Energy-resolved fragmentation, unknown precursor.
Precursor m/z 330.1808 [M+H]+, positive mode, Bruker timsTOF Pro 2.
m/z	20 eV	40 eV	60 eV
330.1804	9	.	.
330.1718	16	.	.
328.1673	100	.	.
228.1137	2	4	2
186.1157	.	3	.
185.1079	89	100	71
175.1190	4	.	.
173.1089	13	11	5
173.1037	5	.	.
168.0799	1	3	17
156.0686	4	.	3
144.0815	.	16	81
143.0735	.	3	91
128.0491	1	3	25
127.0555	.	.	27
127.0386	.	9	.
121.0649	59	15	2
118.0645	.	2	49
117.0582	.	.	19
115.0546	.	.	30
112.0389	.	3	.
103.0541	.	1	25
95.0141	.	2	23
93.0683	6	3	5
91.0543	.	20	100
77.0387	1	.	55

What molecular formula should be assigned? C18H23N3O3. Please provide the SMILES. COc1ccccc1COC1CCN(C(=O)c2cn[nH]c2C)CC1.
